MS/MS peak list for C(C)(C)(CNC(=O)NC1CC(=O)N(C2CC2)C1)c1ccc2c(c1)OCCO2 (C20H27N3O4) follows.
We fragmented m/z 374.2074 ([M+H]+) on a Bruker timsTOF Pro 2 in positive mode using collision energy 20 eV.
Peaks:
pk 96.081 4 <C6H10N+>
pk 99.092 2 <C5H11N2+>
pk 115.087 5 <C5H11N2O+>
pk 124.076 52 <C7H10NO+>
pk 141.103 40 <C7H13N2O+>
pk 184.108 6 <C8H14N3O2+>
pk 191.107 40 <C12H15O2+>
pk 208.134 3 <C12H18NO2+>
pk 234.113 17 <C13H16NO3+>
pk 238.155 4 <C12H20N3O2+>
pk 251.140 54 <C13H19N2O3+>
pk 374.208 100 <C20H28N3O4+>
Ion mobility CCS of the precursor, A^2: 183.9
